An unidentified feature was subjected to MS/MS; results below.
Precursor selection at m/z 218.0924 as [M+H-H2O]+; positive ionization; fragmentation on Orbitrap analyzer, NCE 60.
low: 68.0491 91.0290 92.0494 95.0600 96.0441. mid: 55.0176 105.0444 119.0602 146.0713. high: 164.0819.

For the [M+H-H2O]+ case the neutral comes to 218.0924 + 17.0033 = 235.0957 Da.
How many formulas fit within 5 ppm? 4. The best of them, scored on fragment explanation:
C11H13N3O3 0.0 ppm, 100%
C6H14ClN7O +3.6 ppm, 68%
C8H14FN3O4 -4.9 ppm, 21%
For C11H13N3O3, m/z 55.0176 corresponds to C3H3O+; C6H14ClN7O offers no such fragment.
In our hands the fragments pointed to C11H13N3O3: 0.0 ppm, RDBE 7.
Fragment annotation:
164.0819 C8H10N3O+, loss of C3H2O
146.0713 C8H8N3+, loss of C3H4O2
55.0176 C3H3O+, loss of C8H9N3O
Final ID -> C(Cn1c(=O)cc(C)c2cn(C)nc21)C(=O)O | C11H13N3O3
